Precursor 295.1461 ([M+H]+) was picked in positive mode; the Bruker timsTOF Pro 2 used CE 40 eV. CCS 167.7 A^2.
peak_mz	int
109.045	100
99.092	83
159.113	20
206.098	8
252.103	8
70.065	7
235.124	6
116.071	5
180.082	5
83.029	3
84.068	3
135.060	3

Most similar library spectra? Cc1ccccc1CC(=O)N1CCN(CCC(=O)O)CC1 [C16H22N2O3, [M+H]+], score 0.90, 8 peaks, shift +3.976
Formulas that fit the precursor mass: C12H20F2N2O4 (-1.0 ppm), C13H24FO4P (-2.7 ppm), C15H19FN2O3 (+2.9 ppm), C15H22ClF3 (+8.9 ppm); 26 CHNOPSFCl formulas within 10 ppm
Empirical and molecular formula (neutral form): C15H19FN2O3
Which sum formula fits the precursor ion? C15H20FN2O3+
Molecular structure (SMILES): c1ccc(F)c(CC(=O)N2CCN(CCC(=O)O)CC2)c1
Which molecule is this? 3-{4-[2-(2-fluorophenyl)acetyl]piperazin-1-yl}propanoic acid
